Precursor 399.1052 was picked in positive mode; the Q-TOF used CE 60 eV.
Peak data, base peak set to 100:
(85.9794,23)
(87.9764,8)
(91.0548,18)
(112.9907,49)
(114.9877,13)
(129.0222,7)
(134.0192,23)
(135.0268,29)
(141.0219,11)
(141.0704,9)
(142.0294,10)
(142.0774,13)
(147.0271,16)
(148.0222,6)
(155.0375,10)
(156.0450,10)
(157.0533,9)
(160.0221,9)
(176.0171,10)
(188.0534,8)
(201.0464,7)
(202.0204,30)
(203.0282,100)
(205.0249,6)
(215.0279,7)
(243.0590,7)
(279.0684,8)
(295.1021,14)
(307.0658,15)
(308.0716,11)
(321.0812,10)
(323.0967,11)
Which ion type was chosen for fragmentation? [M+H]+. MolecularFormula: C20H19ClN4OS. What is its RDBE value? 13. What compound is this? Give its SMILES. C=CCN(C(=O)c1nc(C(C)C)ncc1Cl)c1nc(-c2ccccc2)cs1.
